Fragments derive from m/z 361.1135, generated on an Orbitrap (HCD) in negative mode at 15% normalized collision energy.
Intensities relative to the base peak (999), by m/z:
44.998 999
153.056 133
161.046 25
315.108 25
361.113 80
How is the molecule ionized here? [M+HCOO]-. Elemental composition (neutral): C14H20O8. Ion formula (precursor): C15H21O10-. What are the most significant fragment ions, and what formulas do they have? 153.056 C8H9O3-; 44.998 CHO2-. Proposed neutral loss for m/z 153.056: C7H12O7. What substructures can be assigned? alcohol; methoxy; glycoside; benzene ring. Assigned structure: COc1cc(CO)ccc1OC1OC(CO)C(O)C(O)C1O. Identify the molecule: vanilloloside.
